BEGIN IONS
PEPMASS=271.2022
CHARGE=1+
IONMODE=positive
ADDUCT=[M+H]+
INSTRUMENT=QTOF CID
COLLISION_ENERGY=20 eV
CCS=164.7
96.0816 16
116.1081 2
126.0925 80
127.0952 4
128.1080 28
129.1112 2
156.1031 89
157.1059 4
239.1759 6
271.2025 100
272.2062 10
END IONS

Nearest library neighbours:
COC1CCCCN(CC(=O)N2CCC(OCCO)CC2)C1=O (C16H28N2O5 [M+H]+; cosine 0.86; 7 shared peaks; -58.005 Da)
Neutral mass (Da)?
270.1943
Elemental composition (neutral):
C14H26N2O3
Can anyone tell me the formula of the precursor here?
C14H27N2O3+
Name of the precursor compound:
4-[3-(2-methoxyethyl)pyrrolidine-3-carbonyl]-2,2-dimethylmorpholine
Best-matching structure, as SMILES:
COCCC1(C(=O)N2CCOC(C)(C)C2)CCNC1
